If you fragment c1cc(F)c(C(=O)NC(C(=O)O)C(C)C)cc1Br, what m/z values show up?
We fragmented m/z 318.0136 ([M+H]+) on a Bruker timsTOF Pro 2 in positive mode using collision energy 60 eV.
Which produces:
200.9354	49 (C7H3BrFO+);
172.9404	100 (C6H3BrF+);
152.9328	5 (C6H2Br+);
109.0451	45 (C7H6F+);
107.0488	8;
94.0222	72 (C6H3F+);
93.0130	4 (C6H2F+);
89.0408	3;
83.0305	7
CCS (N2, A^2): 159.1
